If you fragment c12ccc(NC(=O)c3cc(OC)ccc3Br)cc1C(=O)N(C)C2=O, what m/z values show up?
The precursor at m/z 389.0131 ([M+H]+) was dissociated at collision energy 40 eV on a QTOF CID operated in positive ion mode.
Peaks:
+++ above 30% of base peak:
212.955
++ 5-30%:
78.047, 108.057, 135.044, 175.052, 184.960, 203.047
+ below 5%:
154.951, 171.935
